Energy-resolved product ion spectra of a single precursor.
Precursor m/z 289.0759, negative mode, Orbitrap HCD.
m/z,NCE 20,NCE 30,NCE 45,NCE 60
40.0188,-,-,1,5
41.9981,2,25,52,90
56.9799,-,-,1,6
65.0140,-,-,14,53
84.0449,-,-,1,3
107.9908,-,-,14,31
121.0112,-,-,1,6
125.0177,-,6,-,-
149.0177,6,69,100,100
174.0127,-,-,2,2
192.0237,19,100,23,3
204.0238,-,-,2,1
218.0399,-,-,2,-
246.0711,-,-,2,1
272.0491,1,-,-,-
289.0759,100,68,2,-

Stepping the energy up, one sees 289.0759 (C13H13N4O2S-) lose its lead to 149.0177 (C7H5N2S-).
Question: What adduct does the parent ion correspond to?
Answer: [M-H]-
Question: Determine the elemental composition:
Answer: C13H14N4O2S
Question: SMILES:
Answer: NC(=O)C1CCN(C(=O)c2cc(-c3cccs3)[nH]n2)C1
